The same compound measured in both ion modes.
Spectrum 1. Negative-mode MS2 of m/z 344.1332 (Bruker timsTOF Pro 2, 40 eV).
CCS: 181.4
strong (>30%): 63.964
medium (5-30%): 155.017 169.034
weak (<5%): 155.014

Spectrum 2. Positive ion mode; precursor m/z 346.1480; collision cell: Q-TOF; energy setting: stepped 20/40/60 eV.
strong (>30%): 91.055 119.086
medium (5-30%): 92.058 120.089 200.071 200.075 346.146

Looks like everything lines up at 345.1405 from 344.1332 as [M-H]-, 345.1407 from 346.1480 as [M+H]+ neutral.
- Composition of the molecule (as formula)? C19H23NO3S
- Major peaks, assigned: from the [M-H]- precursor, 169.034 C8H9O2S-, 155.017 C7H7O2S-, 63.964 O2S-
- What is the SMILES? CC(C)(C(=O)NCCS(=O)(=O)Cc1ccccc1)c1ccccc1
- Name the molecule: 2-methyl-2-phenyl-N-(2-phenylmethanesulfonylethyl)propanamide
